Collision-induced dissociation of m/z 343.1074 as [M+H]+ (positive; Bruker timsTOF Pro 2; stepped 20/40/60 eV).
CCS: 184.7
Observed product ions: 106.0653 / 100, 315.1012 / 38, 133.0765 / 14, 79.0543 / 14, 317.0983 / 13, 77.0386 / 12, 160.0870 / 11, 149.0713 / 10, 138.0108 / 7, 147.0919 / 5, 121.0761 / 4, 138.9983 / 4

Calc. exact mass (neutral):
342.0996
Ion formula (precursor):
C16H16ClN6O+
Key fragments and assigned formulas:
149.0713 C8H9N2O+; 133.0765 C8H9N2+; 106.0653 C7H8N+; 79.0543 C6H7+; 77.0386 C6H5+
Label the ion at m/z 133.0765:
C8H9N2+
Seeing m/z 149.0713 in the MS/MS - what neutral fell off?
C8H7ClN4
Substructure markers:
77.0386 = phenyl
Elemental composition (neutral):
C16H15ClN6O
How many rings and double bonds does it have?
12
Which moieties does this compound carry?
amide, benzene ring, pyridine, aryl chloride
Structure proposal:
Cc1cccnc1CNC(=O)Cn1nnc(-c2ccc(Cl)cc2)n1
Substance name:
2-[5-(4-chlorophenyl)-2H-1,2,3,4-tetrazol-2-yl]-N-[(3-methylpyridin-2-yl)methyl]acetamide
